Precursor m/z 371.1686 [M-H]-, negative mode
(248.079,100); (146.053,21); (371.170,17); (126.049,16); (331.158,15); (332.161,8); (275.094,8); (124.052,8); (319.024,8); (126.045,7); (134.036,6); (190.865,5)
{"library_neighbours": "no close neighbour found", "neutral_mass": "372.1762", "formula": "C20H22F2N4O", "precursor_ion": "C20H21F2N4O-", "fragments": "331.158 C20H19N4O-, 146.053 C5H6F2N3-, 134.036 C6H4N3O-, 124.052 C5H6N3O-", "groups": "urea, benzene ring, pyrazole", "smiles": "Cn1ncc(NC(=O)NCC(C)(C)c2ccc3ccccc3c2)c1C(F)F", "instrument": "Bruker timsTOF Pro 2", "collision_energy": "20/40 eV combined", "ccs": "202.5"}
